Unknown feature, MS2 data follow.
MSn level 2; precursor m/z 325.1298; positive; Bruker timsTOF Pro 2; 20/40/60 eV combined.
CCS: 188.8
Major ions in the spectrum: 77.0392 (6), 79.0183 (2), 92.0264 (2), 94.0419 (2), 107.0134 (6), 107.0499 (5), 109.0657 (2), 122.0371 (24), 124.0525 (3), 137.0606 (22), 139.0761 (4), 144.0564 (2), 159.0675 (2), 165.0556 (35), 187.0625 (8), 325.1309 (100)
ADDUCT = [M+H]+
FORMULA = C17H16N4O3
SMILES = COc1cc(OC)cc(C(=O)Nc2cccc(-c3nnc[nH]3)c2)c1
